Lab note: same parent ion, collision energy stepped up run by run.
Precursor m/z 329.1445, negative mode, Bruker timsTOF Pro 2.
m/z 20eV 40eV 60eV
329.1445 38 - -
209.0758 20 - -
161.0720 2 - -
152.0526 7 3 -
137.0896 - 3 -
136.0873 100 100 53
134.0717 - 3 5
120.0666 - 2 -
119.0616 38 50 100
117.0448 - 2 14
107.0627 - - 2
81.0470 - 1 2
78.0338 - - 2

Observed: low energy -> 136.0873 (C7H10N3-) base peak; high energy -> 119.0616 (C7H7N2-) base peak.
Adduct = [M-H]-
Fragments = 209.0758 C10H13N2OS-; 136.0873 C7H10N3-; 119.0616 C7H7N2-; 117.0448 C7H5N2-
Formula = C17H22N4OS
Smiles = CSc1ccccc1C(C)NC(=O)NC1CCCc2cn[nH]c21
